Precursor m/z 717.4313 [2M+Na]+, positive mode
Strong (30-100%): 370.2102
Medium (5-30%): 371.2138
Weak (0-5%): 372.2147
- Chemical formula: C19H29N3O3
- Can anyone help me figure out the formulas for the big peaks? 370.2102 C19H29N3NaO3+
- MS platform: Bruker timsTOF Pro 2
- Energy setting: 40 eV
- CCS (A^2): 269.0
